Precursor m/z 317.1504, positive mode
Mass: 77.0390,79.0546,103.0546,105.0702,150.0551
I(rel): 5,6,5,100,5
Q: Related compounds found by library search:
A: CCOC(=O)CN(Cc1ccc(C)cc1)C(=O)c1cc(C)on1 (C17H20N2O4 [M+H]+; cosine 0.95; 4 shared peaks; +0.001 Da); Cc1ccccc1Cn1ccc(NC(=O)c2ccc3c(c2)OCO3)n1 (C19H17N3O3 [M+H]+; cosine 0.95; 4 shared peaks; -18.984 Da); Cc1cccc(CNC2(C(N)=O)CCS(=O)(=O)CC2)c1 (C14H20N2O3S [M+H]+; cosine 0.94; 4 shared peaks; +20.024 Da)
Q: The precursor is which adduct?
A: [M+H]+
Q: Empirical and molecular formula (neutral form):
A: C17H20N2O4
Q: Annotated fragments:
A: 150.0551 C8H8NO2+, 105.0702 C8H9+, 103.0546 C8H7+, 79.0546 C6H7+, 77.0390 C6H5+
Q: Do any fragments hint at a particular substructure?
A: 77.0390 = phenyl
Q: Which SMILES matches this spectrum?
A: Cc1ccc(CN2CC(C(=O)NC3(C(=O)O)CC3)CC2=O)cc1
Q: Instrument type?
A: Bruker timsTOF Pro 2
Q: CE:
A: 40 eV
Q: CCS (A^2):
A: 173.0
